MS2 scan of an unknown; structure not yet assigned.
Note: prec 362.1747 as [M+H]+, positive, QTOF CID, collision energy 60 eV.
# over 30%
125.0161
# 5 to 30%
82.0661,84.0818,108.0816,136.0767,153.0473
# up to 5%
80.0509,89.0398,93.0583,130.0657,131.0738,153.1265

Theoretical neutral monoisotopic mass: 361.1669. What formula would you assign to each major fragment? 153.0473 C9H10Cl+; 131.0738 C9H9N+; 130.0657 C9H8N+; 125.0161 C7H6Cl+; 84.0818 C5H10N+; 82.0661 C5H8N+. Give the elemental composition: C18H24ClN5O. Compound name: N-[2-(3-chlorophenyl)propan-2-yl]-5-methyl-1-(piperidin-4-yl)-1H-1,2,3-triazole-4-carboxamide. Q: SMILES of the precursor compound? Cc1c(C(=O)NC(C)(C)c2cccc(Cl)c2)nnn1C1CCNCC1.
